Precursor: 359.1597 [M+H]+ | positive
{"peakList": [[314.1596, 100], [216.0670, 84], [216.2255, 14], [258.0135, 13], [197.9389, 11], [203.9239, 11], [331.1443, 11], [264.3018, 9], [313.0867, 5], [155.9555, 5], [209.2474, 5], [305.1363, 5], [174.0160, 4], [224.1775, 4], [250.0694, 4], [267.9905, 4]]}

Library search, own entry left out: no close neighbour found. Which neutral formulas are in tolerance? C19H22N2O5 (-1.3 ppm), C10H24FN6O5P (-1.6 ppm), C14H25F3N2O3S (-3.8 ppm), C16H29ClF2O2S (-5.8 ppm), C21H24FO2P (+7.3 ppm); 75 CHNOPSFCl formulas within 10 ppm. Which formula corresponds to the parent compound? C19H22N2O5. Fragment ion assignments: 314.1596 C18H22N2O3+. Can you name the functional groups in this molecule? carboxylic acid, amide, imide, benzene ring. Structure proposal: C(=O)(NC1CCC(C(=O)O)CC1)c1ccc(CC2CC(=O)NC2=O)cc1. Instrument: Bruker timsTOF Pro 2. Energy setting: stepped 20/40/60 eV. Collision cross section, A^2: 209.3.
